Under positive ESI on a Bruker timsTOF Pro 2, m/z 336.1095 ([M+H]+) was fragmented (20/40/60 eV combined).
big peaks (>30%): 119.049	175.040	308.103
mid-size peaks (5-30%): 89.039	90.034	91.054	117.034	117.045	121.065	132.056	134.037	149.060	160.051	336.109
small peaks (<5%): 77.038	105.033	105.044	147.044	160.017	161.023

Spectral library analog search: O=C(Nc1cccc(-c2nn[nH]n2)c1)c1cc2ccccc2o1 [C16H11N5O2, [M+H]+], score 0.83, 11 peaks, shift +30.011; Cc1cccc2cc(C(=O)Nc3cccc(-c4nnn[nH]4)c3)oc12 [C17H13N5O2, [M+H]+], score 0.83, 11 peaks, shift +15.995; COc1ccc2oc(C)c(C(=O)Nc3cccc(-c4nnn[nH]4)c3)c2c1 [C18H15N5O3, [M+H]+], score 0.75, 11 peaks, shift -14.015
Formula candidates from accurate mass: C17H13N5O3 (+1.1 ppm), C13H22Cl2F3NO (-2.5 ppm), C7H14ClF4N9 (+7.6 ppm), C15H12F3N5O (+8.4 ppm); 71 CHNOPSFCl formulas within 10 ppm
Identify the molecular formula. C17H13N5O3
Substructure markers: 77.038 = phenyl
Suggested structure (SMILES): COc1cccc2cc(C(=O)Nc3cccc(-c4nnn[nH]4)c3)oc12
Give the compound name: 7-methoxy-N-[3-(1H-1,2,3,4-tetrazol-5-yl)phenyl]-1-benzofuran-2-carboxamide
